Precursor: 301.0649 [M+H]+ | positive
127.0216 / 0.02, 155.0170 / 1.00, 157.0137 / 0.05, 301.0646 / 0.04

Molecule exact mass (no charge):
300.0569
Candidate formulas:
C15H12N2O3S (+2.5 ppm), C13H14F2N2S2 (+3.3 ppm), C12H16ClF3OS (+4.6 ppm); 63 CHNOPSFCl formulas within 10 ppm
Suggest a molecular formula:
C15H12N2O3S
Assign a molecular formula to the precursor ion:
C15H13N2O3S+
Functional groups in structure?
ester; methoxy; benzene ring; thiophene; pyrimidine
Any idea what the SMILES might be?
c1(=O)c2ccccc2ncn1Cc1ccc(C(=O)OC)s1
Putative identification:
methyl 5-[(4-oxo-3,4-dihydroquinazolin-3-yl)methyl]thiophene-2-carboxylate
Which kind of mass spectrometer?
Bruker timsTOF Pro 2
CE:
20 eV
CCS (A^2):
170.1
